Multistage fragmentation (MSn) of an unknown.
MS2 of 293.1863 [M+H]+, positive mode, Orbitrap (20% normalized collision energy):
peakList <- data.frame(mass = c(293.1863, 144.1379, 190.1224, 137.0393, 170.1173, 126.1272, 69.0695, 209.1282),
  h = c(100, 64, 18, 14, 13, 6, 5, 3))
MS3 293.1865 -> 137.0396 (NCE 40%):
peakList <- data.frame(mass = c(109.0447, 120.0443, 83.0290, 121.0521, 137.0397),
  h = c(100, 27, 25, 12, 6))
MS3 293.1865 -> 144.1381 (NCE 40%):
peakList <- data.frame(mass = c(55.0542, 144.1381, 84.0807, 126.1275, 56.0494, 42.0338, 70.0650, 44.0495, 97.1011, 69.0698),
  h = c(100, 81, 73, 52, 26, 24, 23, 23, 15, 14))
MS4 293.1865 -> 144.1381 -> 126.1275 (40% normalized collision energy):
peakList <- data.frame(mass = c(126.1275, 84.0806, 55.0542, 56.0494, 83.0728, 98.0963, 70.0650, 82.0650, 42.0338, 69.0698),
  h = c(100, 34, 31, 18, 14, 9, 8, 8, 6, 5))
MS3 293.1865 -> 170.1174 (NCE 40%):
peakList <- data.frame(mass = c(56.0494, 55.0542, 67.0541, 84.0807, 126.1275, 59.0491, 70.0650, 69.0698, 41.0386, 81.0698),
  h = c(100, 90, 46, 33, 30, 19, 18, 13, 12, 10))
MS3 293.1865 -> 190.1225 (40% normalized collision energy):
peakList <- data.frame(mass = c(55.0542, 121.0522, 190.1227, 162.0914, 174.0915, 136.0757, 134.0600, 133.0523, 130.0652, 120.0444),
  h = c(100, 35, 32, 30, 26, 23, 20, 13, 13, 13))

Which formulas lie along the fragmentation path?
C16H25N2O3+ -(C8H7NO2)-> C8H18NO+ -(H2O)-> C8H16N+
C16H25N2O3+ -(C7H9NO)-> C9H16NO2+
{"formula": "C16H24N2O3", "smiles": "CCC1(CO)CCN(C(=O)Nc2cccc(OC)c2)CC1"}
